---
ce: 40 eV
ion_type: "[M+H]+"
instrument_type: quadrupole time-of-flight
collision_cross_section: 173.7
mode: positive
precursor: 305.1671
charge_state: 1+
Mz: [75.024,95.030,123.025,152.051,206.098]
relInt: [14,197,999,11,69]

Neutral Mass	304.1587
Precursor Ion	C17H22FN2O2+
Fragments	206.098 C12H13FNO+; 123.025 C7H4FO+; 95.030 C6H4F+
Formula	C17H21FN2O2
Rdbe	8
Groups	amide; benzene ring; piperidine; aryl fluoride
Smiles	O=C(NCC1CC1)C1CCCN(C(=O)c2cccc(F)c2)C1
Name	N-(cyclopropylmethyl)-1-(3-fluorobenzoyl)piperidine-3-carboxamide
